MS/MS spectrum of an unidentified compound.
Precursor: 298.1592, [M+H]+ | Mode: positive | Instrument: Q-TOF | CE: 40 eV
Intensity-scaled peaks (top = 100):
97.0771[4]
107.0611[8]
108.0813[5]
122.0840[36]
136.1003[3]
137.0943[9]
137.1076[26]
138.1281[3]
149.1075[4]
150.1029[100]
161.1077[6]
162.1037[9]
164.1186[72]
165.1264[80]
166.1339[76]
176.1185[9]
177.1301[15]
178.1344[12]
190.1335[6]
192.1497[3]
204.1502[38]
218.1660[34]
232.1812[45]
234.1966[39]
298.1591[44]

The [M+H]+ assignment implies a neutral mass of 298.1592 - 1.0073 = 297.1519 Da.
We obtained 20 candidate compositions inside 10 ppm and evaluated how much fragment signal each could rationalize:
C11H24FN3O3S -1.1 ppm, 9%
C9H18F3N7O -1.9 ppm, 53%
C12H17F2N7 +1.9 ppm, 74%
C14H23N3O2S +2.8 ppm, 95%
C9H21F2N7S -9.4 ppm, 61%
m/z 232.1812 unexplained by C12H17F2N7; explained by C14H23N3O2S as C14H22N3+.
In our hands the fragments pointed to C14H23N3O2S: +2.8 ppm, RDBE 5.
My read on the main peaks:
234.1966 C14H24N3+, loss of sulfur dioxide (O2S)
232.1812 C14H22N3+, loss of H2O2S
166.1339 C9H16N3+, loss of C5H8O2S
164.1186 C9H14N3+, loss of C5H10O2S
150.1029 C8H12N3+, loss of C6H12O2S
Portions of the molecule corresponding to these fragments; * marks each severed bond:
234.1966 *CCN(CCC(*)(C)C)c1cc(CC)nc(C)n1
232.1812 *CCN(CCC(*)(C)C)c1cc(CC)nc(C)n1
Conclusion: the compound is CCc1cc(N2CCC(C)(C)S(=O)(=O)CC2)nc(C)n1, formula C14H23N3O2S.
